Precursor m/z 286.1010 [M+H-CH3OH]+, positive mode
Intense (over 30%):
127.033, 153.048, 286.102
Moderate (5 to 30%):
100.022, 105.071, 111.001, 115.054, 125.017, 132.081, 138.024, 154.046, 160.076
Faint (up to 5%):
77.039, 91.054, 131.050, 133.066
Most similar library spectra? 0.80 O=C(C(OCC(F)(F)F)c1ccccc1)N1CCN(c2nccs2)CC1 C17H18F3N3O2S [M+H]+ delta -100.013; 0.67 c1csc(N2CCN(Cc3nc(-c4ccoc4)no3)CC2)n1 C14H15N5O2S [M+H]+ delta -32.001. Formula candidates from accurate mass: C16H19N3O2S (+0.4 ppm), C9H22ClFN5O2P (+5.0 ppm), C9H24N3O5PS (+7.9 ppm); 49 CHNOPSFCl formulas within 10 ppm. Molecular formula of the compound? C16H19N3O2S. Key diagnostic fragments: 91.054 = benzyl/tropylium, 77.039 = phenyl. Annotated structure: COC(C(=O)N1CCN(c2nccs2)CC1)c1ccccc1. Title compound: 2-methoxy-2-phenyl-1-[4-(1,3-thiazol-2-yl)piperazin-1-yl]ethan-1-one. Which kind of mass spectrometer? Bruker timsTOF Pro 2. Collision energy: 20/40/60 eV combined. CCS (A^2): 163.8.
